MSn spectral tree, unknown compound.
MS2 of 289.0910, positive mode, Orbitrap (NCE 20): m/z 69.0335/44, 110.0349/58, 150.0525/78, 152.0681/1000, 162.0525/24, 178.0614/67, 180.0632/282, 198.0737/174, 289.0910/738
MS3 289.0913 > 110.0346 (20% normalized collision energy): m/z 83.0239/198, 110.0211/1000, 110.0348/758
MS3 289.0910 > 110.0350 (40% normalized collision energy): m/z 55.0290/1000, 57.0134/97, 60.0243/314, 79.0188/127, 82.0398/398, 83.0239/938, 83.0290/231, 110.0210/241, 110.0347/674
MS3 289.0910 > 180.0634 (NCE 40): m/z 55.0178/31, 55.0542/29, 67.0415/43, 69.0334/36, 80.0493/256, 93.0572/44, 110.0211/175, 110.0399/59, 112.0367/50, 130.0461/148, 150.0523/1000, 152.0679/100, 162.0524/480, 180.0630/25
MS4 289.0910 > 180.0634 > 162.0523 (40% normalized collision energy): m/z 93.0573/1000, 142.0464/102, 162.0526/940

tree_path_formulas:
C11H12F3N4O2+ -(C7H8F3NO)-> C4H4N3O+
C11H12F3N4O2+ -(C7H8F3NO)-> C4H4N3O+
- Precursor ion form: [M+H]+
- MolecularFormula: C11H11F3N4O2
- Annotation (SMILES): FC(F)(F)CN1CCC(c2nc(-c3cocn3)no2)C1
